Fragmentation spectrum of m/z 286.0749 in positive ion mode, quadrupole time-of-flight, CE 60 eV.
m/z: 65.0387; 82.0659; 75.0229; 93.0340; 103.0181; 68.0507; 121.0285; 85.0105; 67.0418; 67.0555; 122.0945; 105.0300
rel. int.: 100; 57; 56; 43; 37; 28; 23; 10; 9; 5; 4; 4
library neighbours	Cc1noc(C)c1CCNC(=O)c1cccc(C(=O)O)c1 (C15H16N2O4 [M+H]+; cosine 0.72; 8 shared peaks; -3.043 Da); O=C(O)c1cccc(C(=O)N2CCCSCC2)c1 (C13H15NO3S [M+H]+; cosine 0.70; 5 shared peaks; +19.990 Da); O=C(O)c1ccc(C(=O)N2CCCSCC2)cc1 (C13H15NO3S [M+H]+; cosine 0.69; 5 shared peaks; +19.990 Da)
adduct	[M+H]+
neutral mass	285.0671
formula	C12H15NO5S
fragments	103.0181 C7H3O+; 93.0340 C6H5O+; 82.0659 C5H8N+; 75.0229 C6H3+; 65.0387 C5H5+
groups	carboxylic acid; alcohol; sulfonamide; benzene ring
smiles	CCC1(O)CN(S(=O)(=O)c2ccc(C(=O)O)cc2)C1
